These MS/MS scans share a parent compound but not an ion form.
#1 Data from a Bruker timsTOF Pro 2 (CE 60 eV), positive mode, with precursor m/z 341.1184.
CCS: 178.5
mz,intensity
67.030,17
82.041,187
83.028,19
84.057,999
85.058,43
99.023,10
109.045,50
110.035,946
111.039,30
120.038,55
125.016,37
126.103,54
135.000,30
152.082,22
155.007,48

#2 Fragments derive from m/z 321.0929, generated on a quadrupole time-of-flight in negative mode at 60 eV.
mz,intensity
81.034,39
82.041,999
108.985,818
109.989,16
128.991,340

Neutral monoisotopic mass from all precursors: 340.1111 from 341.1184 as [M+H]+; 340.1107 from 321.0929 as [M-H-H2O]-.
1. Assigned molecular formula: C15H18ClFN4O2
2. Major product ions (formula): from the [M+H]+ precursor, 155.007 C8H5ClF+, 126.103 C6H12N3+, 120.038 C8H5F+, 109.045 C7H6F+, 84.057 C3H6N3+
3. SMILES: CCCn1nccc1NC(=O)NC(CO)c1ccc(Cl)c(F)c1
